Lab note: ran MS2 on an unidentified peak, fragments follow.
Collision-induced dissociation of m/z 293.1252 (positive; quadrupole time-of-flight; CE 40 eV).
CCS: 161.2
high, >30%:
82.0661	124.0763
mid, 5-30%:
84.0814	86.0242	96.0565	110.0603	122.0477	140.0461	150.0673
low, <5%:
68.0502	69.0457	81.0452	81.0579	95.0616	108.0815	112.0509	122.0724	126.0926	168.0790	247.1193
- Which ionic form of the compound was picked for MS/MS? [M+H]+
- Write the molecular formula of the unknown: C13H16N4O4
- Structural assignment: Cc1noc(C)c1C(C)C(=O)Nc1cnn(CC(=O)O)c1
- Can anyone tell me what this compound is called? 2-{4-[2-(3,5-dimethyl-1,2-oxazol-4-yl)propanamido]-1H-pyrazol-1-yl}acetic acid
